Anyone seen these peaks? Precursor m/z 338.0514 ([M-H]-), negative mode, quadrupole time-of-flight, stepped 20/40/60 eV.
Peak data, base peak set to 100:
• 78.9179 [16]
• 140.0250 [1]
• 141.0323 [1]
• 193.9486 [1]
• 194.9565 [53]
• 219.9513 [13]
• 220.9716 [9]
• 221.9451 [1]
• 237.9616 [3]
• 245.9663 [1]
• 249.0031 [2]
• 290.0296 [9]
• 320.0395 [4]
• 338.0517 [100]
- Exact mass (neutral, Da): 339.0582
- Which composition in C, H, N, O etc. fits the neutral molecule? C14H18BrN3O2
- Peak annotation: 320.0395 C14H15BrN3O-, 290.0296 C13H13BrN3-, 219.9513 C8H3BrN3-, 194.9565 C7H4BrN2-, 78.9179 Br-
- Functional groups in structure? amide, alcohol, pyridine, aryl bromide
- 2D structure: CCCC(C)(CO)NC(=O)c1c[nH]c2ncc(Br)cc12
- Can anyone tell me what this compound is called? 5-bromo-N-(1-hydroxy-2-methylpentan-2-yl)-1H-pyrrolo[2,3-b]pyridine-3-carboxamide
